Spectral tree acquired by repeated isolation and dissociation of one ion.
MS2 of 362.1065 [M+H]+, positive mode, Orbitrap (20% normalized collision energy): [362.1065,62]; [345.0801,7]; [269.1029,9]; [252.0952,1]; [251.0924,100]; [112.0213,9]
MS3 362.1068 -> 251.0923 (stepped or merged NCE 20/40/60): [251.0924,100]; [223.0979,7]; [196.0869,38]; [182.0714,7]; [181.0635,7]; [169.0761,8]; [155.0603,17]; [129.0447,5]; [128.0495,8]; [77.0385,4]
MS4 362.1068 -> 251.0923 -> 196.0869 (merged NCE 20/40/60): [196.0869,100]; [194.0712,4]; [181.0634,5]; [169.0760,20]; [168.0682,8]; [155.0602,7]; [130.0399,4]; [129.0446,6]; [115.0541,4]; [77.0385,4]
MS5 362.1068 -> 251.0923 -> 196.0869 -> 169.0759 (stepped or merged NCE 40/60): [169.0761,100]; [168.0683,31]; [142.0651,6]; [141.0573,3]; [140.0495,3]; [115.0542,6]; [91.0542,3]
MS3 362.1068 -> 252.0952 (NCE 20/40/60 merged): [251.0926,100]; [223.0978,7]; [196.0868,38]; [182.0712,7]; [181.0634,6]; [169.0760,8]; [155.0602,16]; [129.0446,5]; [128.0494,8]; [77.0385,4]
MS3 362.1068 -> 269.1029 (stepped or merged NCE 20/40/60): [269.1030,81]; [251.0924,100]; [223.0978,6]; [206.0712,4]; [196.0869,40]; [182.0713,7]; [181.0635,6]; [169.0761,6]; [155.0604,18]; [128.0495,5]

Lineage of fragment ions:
C19H16N5OS+ -(C5H5NS)-> C14H11N4O+ -(C2HNO)-> C12H10N3+ -(CHN)-> C11H9N2+
FORMULA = C19H15N5OS
SMILES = C1(=O)NC(c2cccs2)Nc2nc3c(cc21)c(C)nn3-c1ccccc1
